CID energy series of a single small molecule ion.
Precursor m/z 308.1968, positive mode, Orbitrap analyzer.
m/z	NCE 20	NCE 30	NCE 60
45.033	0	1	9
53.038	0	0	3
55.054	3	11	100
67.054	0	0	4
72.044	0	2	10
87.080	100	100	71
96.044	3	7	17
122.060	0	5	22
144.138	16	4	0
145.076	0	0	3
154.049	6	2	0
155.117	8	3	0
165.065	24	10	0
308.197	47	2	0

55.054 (C4H7+) becomes the base peak at high energy, while 87.080 (C5H11O+) holds that role at low energy.
adduct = [M+H]+
fragments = 165.065 C8H9N2O2+; 144.138 C8H18NO+; 122.060 C7H8NO+; 96.044 C5H6NO+; 87.080 C5H11O+; 72.044 C3H6NO+; 55.054 C4H7+
formula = C16H25N3O3
smiles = COCC(C)(C)C(=O)N1CCCC(c2noc(C3CC3)n2)C1
